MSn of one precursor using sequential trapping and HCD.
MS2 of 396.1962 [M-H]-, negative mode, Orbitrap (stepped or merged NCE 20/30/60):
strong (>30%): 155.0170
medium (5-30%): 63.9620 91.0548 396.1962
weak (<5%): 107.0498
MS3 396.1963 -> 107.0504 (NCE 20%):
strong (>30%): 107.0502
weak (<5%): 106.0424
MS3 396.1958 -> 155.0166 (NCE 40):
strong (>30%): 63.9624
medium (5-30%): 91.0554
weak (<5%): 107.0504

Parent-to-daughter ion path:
C19H30N3O4S- -(C12H23N3O3S)-> C7H7O-
C19H30N3O4S- -(C12H23N3O2)-> C7H7O2S-
Formula	C19H31N3O4S
Smiles	Cc1ccc(S(=O)(=O)NC(C(=O)NCC2(C)CCN(C)CC2)C(C)O)cc1
